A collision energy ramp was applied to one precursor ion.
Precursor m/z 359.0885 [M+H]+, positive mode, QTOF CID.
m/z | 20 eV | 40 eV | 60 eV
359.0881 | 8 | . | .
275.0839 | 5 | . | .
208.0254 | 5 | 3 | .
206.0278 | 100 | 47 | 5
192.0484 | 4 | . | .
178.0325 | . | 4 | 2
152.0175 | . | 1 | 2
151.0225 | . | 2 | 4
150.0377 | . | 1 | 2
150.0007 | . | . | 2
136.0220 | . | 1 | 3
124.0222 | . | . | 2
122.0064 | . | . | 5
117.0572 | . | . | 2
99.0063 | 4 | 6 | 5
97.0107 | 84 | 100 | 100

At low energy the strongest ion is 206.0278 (C10H8NO2S+), but at high energy 97.0107 (C5H5S+) outgrows it.
{"fragments": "206.0278 C10H8NO2S+, 97.0107 C5H5S+", "formula": "C18H18N2O2S2", "smiles": "C=CCN(Cc1cccs1)C(=O)c1ccc2c(c1)NC(=O)CCS2"}
